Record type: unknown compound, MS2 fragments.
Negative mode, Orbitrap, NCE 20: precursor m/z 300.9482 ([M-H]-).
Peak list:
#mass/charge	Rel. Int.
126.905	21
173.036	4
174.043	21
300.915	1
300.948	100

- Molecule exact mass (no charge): 301.9552
- Precursor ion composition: C9H6IN2O2-
- Top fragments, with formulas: 174.043 C9H6N2O2-; 173.036 C9H5N2O2-; 126.905 I-
- Which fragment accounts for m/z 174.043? C9H6N2O2-
- What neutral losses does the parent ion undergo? I (an iodine radical) to 174.043; HI (hydrogen iodide) to 173.036
- Substructure-indicative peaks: 126.905 = iodide
- Which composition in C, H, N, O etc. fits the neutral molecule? C9H7IN2O2
- IHD? 7
- Moieties: ester; methoxy; benzene ring; pyrazole
- Best-matching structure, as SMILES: COC(=O)c1ccc2n[nH]c(I)c2c1
